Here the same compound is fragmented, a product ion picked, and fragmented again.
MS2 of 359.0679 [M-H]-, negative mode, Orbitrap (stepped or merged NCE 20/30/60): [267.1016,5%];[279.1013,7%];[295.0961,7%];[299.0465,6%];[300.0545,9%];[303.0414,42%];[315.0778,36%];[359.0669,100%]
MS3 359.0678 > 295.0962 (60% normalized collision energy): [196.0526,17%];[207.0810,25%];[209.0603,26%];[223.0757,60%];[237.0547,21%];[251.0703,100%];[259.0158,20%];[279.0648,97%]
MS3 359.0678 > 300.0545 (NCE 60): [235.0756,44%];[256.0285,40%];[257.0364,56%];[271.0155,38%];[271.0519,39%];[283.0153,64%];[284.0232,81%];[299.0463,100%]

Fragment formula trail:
C19H16ClO5- -(CHClO)-> C18H15O4-
C19H16ClO5- -(C2H3O2)-> C17H13ClO3-
Which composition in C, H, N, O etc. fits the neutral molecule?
C19H17ClO5
What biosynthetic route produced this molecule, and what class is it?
Polyketides; Aromatic polyketides; Depsidones
Best-matching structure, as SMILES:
CC=C(C)c1cc(O)c(C)c2c1Oc1cc(O)c(Cl)c(C)c1C(=O)O2
Name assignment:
2-Chlorounguinol
